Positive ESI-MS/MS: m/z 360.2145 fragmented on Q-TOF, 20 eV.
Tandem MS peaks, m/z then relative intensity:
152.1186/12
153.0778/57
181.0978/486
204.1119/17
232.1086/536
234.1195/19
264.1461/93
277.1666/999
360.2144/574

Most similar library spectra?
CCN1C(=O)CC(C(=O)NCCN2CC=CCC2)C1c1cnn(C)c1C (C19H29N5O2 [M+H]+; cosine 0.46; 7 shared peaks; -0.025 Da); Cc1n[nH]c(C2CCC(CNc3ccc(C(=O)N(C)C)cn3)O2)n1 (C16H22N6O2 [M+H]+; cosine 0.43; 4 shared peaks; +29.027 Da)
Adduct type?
[M+H]+
What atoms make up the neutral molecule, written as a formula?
C17H25N7O2
Proposed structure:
CCN1C(=O)CC(C(=O)NCCn2cnnc2C)C1c1cnn(C)c1C
